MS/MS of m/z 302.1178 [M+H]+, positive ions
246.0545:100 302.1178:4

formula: C15H16ClN5
neutral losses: C4H8 (butene) to 246.0545
class: Organoheterocyclic compounds > Azoles > Pyrazoles
smiles: CC(C)(C)n1nc(-c2ccc(Cl)cc2)c2c(N)ncnc21
name: PP-2
instrument: Orbitrap ID-X
collision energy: NCE 30
